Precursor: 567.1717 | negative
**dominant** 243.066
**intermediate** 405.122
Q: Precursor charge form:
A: [M-H]-
Q: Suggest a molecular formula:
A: C26H32O14
Q: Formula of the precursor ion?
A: C26H31O14-
Q: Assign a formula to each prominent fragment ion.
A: 243.066 C14H11O4-
Q: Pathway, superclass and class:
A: Shikimates and Phenylpropanoids / Stilbenoids / Monomeric stilbenes
Q: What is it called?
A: Mulberroside A
Q: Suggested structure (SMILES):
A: OCC1OC(Oc2cc(O)cc(C=Cc3ccc(OC4OC(CO)C(O)C(O)C4O)cc3O)c2)C(O)C(O)C1O
Q: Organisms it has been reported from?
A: Morus alba, Morus nigra and 1 more
Q: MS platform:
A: Orbitrap ID-X
Q: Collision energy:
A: NCE 30%
